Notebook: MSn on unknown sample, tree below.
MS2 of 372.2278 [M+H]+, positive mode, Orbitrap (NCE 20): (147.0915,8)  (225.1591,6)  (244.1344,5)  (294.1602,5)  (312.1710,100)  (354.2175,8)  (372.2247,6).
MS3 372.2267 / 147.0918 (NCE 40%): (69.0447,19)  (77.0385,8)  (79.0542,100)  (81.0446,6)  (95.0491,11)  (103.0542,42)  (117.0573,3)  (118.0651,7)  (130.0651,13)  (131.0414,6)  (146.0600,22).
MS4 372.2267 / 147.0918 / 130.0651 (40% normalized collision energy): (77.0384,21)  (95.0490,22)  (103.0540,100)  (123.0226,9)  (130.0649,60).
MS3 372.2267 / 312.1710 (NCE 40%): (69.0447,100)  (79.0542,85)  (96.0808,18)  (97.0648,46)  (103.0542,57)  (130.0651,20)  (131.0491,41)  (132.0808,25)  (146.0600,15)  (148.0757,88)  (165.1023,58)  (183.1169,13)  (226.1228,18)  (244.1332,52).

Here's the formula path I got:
C21H30N3O3+, minus C12H19NO3 gives C9H11N2+, minus H3N gives C9H8N+
C21H30N3O3+, minus C3H8O gives C18H22N3O2+
1. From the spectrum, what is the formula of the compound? C21H29N3O3
2. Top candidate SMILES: C(OC(C)C)c1ccccc1CC(=O)NC1CC(Cn2cccn2)CC1O
